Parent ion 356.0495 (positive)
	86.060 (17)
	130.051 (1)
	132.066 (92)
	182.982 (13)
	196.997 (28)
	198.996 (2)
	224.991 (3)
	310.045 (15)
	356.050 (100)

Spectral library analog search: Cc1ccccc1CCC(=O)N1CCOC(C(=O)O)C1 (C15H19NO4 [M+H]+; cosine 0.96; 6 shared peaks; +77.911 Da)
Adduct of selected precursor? [M+H]+
What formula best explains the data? C15H18BrNO4
What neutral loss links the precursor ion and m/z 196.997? C6H9NO4
Structure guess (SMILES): Cc1cc(CCC(=O)N2CCOC(C(=O)O)C2)ccc1Br
Which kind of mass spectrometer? Bruker timsTOF Pro 2
CE: 20 eV
Collision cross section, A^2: 172.6
